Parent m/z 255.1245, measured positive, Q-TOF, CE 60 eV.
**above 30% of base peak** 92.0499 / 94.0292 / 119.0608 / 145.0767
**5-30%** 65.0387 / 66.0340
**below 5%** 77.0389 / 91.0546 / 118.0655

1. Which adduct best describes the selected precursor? [M+H]+
2. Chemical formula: C14H14N4O
3. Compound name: N-[1-(1H-1,3-benzodiazol-2-yl)ethyl]-1H-pyrrole-2-carboxamide
4. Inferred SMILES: CC(NC(=O)c1ccc[nH]1)c1nc2ccccc2[nH]1
